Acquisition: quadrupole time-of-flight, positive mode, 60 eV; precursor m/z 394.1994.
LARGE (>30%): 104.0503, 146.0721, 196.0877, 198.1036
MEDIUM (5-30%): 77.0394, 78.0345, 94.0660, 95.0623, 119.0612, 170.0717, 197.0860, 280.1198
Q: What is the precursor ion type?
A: [M+H]+
Q: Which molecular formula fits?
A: C20H23N7O2
Q: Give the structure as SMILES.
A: CC1(Cn2cc(C(=O)N3CCCC3c3nc(-c4ccccc4)n[nH]3)nn2)COC1
Q: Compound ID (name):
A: 5-(1-{1-[(3-methyloxetan-3-yl)methyl]-1H-1,2,3-triazole-4-carbonyl}pyrrolidin-2-yl)-3-phenyl-1H-1,2,4-triazole
